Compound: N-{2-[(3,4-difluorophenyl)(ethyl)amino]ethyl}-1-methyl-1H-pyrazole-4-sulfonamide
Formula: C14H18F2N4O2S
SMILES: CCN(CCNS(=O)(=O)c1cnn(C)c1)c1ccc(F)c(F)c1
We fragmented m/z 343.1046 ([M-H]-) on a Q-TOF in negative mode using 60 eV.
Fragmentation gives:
[
- 156.0640 (10)
- 156.0595 (2)
- 154.0474 (50)
- 152.0331 (7)
- 145.0069 (4)
- 140.0312 (13)
- 134.0410 (3)
- 128.0317 (75)
- 113.0210 (100)
- 93.0169 (3)
- 93.0144 (6)
- 88.0189 (4)
- 81.0467 (34)
- 77.9661 (24)
]
CCS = 179.8
